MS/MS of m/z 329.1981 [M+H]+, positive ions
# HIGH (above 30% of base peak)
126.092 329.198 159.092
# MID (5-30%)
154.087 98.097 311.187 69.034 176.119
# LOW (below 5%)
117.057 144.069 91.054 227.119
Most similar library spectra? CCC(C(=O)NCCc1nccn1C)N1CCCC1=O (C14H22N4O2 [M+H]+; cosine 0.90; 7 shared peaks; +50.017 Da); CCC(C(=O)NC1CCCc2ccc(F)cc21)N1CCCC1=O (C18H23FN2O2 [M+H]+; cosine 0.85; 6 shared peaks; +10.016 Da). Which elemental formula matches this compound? C18H24N4O2. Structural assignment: C1CCN(C(CC)C(=O)NCc2nc3cccc(C)c3n2C)C1=O. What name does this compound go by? N-[(1,7-dimethyl-1H-1,3-benzodiazol-2-yl)methyl]-2-(2-oxopyrrolidin-1-yl)butanamide. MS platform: Bruker timsTOF Pro 2. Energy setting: 20/40/60 eV combined. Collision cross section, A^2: 177.9.
